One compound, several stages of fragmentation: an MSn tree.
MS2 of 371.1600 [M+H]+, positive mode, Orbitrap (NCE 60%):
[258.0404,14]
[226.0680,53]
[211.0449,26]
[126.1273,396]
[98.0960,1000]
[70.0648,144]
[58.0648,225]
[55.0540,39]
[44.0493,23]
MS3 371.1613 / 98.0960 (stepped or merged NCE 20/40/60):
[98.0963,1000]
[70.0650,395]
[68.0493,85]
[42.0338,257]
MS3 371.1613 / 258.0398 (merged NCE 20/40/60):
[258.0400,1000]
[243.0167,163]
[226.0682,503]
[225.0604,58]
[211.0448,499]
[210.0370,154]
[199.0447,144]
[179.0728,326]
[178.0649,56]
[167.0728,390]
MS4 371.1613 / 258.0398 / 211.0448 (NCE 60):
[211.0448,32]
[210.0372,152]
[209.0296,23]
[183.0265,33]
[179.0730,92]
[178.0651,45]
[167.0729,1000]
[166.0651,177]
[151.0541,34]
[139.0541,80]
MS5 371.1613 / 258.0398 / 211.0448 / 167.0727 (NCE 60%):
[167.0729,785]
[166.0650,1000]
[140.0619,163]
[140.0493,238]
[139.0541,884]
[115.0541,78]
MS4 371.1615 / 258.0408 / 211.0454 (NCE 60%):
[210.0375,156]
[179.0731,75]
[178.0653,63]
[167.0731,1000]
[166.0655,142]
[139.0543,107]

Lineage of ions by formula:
C21H27N2S2+, minus C15H15NS2 gives C6H12N+
C21H27N2S2+, minus C7H15N gives C14H12NS2+, minus CH3S gives C13H9NS+, minus CS gives C12H9N+
Assigned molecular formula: C21H26N2S2
Structure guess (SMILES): C1CCCN(C)C1CCN1c2ccccc2Sc2ccc(SC)cc21
